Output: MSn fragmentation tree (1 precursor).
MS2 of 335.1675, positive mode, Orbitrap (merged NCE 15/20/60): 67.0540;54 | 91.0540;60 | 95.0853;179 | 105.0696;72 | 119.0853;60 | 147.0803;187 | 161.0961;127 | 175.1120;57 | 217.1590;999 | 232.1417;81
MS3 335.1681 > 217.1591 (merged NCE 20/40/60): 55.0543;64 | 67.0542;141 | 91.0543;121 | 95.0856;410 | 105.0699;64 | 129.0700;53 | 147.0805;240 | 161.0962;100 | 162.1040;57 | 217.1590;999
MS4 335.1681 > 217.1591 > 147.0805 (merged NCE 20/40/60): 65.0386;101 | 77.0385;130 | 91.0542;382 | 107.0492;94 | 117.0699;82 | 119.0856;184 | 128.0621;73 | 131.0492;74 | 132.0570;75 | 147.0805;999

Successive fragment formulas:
C19H27O3S+ -(C4H6O2S)-> C15H21O+ -(C5H10)-> C10H11O+
ADDUCT: [M+H]+
FORMULA: C19H26O3S
CLASS: Sesquiterpenoids
NAME: Ues7BS5jmk
SMILES: CSC=CC(=O)OC1CCC2=CC(=O)C(=C(C)C)CC2(C)C1C
